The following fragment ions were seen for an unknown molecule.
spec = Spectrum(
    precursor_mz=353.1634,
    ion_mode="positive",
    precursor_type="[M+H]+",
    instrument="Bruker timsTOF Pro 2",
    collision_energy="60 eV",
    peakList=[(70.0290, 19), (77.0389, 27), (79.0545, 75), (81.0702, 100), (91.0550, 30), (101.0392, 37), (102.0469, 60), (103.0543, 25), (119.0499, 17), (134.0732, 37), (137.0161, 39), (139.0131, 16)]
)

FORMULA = C18H25ClN2O3
SMILES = O1CCN(C(=O)NC(COC)c2ccc(Cl)cc2)CC2(CCC2)C1
